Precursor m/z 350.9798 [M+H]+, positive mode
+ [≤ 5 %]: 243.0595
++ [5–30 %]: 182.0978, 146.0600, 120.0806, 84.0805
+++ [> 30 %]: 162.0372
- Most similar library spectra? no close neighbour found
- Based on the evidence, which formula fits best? C14H11BrN2O2S
- MS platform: Orbitrap ID-X
- Energy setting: NCE 30
